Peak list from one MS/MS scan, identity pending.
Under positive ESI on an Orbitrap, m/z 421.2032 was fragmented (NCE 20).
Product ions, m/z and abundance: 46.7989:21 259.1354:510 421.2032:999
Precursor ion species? [M+H]+. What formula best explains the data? C24H25FN4O2. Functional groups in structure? amide, methoxy, benzene ring, piperazine, aryl fluoride. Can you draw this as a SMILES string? COc1ccc(CCC(=O)N2CCN(c3ccc(-c4ccc(F)cc4)nn3)CC2)cc1.
